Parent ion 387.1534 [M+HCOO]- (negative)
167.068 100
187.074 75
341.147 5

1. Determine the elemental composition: C17H21F3N2O2
2. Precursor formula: C18H22F3N2O4-
3. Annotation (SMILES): FC(F)(F)c1ccc(C(C)(C)CNC(=O)C2CCNC(=O)C2)cc1
4. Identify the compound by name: N-{2-methyl-2-[4-(trifluoromethyl)phenyl]propyl}-2-oxopiperidine-4-carboxamide
5. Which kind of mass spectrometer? Bruker timsTOF Pro 2
6. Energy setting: 40 eV
7. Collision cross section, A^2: 189.0
